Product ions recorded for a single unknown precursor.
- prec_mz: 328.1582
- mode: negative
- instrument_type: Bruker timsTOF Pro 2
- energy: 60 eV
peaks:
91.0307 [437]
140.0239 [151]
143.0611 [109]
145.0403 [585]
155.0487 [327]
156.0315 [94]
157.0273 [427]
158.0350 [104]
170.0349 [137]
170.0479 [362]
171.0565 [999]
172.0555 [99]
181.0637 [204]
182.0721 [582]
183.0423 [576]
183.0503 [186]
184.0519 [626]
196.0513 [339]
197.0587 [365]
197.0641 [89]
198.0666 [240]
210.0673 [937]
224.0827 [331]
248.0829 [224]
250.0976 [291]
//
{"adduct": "[M-H]-", "neutral_mass": "329.1652", "precursor_ion": "C17H19FN5O-", "fragments": "181.0637 C13H9O-; 172.0555 C11H7FN-; 156.0315 C7H2N5-", "formula": "C17H20FN5O", "rdbe": "10", "groups": "amide, benzene ring, aryl fluoride", "smiles": "CC(CC(=O)Nc1cc(-n2nnnc2C2CC2)ccc1F)C1CC1"}
